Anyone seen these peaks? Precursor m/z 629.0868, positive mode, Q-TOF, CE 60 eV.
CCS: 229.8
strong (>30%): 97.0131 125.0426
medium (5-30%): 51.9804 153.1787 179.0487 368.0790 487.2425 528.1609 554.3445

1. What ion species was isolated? [2M+H]+
2. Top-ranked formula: C12H14N2O4S2
3. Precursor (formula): C24H29N4O8S4+
4. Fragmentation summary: 125.0426 C7H9S+
5. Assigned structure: C(C)C(NC(=O)c1coc(S(N)(=O)=O)c1)c1cccs1
